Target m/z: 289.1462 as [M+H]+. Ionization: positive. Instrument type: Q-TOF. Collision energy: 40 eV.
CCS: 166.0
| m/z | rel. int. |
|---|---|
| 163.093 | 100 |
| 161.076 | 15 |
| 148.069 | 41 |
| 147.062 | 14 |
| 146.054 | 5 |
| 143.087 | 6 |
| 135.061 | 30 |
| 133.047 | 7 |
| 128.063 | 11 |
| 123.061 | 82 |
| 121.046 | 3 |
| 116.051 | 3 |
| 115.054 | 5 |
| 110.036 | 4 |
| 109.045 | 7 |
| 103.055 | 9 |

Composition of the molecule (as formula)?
C15H17FN4O
Structure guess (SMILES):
N(C(=O)c1cn(C)nn1)C(c1ccc(F)c(C)c1)C1CC1
Identify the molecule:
N-[cyclopropyl(4-fluoro-3-methylphenyl)methyl]-1-methyl-1H-1,2,3-triazole-4-carboxamide
